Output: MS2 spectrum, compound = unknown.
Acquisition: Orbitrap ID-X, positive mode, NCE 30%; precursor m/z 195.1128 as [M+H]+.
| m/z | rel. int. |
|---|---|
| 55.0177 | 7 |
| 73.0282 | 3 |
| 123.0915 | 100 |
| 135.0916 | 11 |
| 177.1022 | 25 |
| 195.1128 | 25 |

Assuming [M+H]+, subtracting the adduct gives 195.1128 - 1.0073 = 194.1055 Da for the neutral.
2 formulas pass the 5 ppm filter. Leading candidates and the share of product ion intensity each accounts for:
C10H14N2O2 0.0 ppm, 100%
C5H15ClN6 +4.4 ppm, 0%
Flag: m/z 123.0915 has no C5H15ClN6-derived formula; C10H14N2O2 gives C7H11N2+.
With 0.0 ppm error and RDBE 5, C10H14N2O2 fits the fragments better than the alternatives.
Fragment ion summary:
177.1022 C10H13N2O+, loss of water (H2O)
135.0916 C8H11N2+, loss of acetic acid (C2H4O2)
123.0915 C7H11N2+, loss of C3H4O2
55.0177 C3H3O+, loss of C7H12N2O
Identified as n1cc2c(n1CCC(=O)O)CCCC2 (molecular formula C10H14N2O2).
